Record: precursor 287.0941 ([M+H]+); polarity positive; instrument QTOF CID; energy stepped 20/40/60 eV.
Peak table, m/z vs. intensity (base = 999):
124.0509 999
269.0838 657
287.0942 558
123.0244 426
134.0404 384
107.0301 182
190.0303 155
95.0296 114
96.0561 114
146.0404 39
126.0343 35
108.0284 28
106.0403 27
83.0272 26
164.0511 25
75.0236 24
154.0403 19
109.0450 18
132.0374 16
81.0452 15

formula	C14H11FN4O2
smiles	Cc1cc(NC(=O)c2cc(-c3ccccc3F)on2)[nH]n1
